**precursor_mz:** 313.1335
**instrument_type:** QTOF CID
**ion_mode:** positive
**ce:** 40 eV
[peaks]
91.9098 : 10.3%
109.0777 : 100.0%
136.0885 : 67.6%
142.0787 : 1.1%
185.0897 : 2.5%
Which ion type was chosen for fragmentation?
[M+H]+
MolecularFormula:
C13H20N4O3S
Please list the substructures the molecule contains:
sulfonamide; urea; pyridine; pyrrolidine
Annotation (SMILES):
Cc1cnccc1NC(=O)NCC1CCN(S(C)(=O)=O)C1
